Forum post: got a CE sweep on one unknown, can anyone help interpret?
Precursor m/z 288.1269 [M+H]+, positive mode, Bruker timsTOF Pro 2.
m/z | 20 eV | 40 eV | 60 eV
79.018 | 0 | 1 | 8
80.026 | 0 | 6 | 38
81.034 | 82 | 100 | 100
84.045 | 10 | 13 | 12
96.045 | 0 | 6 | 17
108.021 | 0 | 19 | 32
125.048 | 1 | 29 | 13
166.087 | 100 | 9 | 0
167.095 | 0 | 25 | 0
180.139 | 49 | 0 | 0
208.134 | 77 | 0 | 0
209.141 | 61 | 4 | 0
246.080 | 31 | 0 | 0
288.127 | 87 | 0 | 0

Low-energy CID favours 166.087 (C9H12NO2+), whereas high-energy CID favours 81.034 (C5H5O+).
1. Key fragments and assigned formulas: 246.080 C10H16NO4S+, 209.141 C12H19NO2+, 208.134 C12H18NO2+, 180.139 C11H18NO+, 167.095 C9H13NO2+, 166.087 C9H12NO2+, 108.021 C6H4O2+, 84.045 C4H6NO+
2. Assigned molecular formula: C13H21NO4S
3. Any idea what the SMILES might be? CC(C)N(C(=O)c1ccc(CS(C)(=O)=O)o1)C(C)C
